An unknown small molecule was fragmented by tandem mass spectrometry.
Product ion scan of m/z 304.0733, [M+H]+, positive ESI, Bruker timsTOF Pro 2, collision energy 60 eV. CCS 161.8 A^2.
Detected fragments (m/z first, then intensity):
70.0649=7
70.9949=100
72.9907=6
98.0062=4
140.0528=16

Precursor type [M+H]+; M(neutral) = 304.0733 - 1.0073 = 303.0660 Da.
Accurate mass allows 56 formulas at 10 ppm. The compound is C12H12F3N3OS (+2.3 ppm, 7 rings plus double bonds).
Key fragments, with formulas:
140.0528 C7H10NS+, loss of C5H3F3N2O
98.0062 C4H4NS+, loss of C8H9F3N2O
Which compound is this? 2-{[2-(propan-2-yl)-1,3-thiazol-4-yl]methyl}-6-(trifluoromethyl)-2,3-dihydropyridazin-3-one, C12H12F3N3OS, SMILES CC(C)c1nc(Cn2nc(C(F)(F)F)ccc2=O)cs1.
